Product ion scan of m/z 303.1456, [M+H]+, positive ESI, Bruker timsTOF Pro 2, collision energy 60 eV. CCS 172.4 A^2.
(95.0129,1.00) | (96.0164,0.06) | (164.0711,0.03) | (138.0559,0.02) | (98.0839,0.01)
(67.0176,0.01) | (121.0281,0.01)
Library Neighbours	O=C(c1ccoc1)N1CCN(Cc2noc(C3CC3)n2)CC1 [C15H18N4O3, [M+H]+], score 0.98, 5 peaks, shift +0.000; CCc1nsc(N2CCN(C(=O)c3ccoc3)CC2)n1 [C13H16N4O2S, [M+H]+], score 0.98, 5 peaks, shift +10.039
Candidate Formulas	C15H18N4O3 (+1.4 ppm), C10H19ClN8O (+4.3 ppm), C9H20F2N4O5 (-6.1 ppm); 33 CHNOPSFCl formulas within 10 ppm
Formula	C15H18N4O3
Groups	amide; tertiary amine; piperazine; furan
Smiles	C1CC1c1nnc(CN2CCN(C(=O)c3ccoc3)CC2)o1
Name	1-[(5-cyclopropyl-1,3,4-oxadiazol-2-yl)methyl]-4-(furan-3-carbonyl)piperazine
